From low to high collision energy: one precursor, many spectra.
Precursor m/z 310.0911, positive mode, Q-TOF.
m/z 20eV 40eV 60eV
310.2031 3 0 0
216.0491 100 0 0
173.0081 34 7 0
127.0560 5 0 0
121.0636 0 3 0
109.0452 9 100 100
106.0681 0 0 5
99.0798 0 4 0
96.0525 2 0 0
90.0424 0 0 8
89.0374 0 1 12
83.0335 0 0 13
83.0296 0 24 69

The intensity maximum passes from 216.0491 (C9H11FNO2S+) at low energy to 109.0452 (C7H6F+) at high energy.
Adduct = [M+H]+
Fragments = 216.0491 C9H11FNO2S+, 173.0081 C7H6FO2S+, 109.0452 C7H6F+, 89.0374 C7H5+
Formula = C15H16FNO3S
Smiles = Cc1ccc(F)cc1S(=O)(=O)NCCOc1ccccc1
